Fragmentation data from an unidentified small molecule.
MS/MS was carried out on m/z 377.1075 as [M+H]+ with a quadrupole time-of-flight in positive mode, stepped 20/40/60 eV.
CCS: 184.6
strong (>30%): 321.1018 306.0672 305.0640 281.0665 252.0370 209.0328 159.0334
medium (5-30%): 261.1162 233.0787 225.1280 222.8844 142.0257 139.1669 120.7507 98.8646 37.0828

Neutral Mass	376.1008
Precursor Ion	C15H12F3N8O+
Fragments	281.0665 C12H8F3N4O+
Formula	C15H11F3N8O
Rdbe	13
Groups	benzene ring; pyrazole; pyrimidine; trifluoromethyl
Smiles	Cn1nnc(Cn2cnc3c(cnn3-c3cccc(C(F)(F)F)c3)c2=O)n1
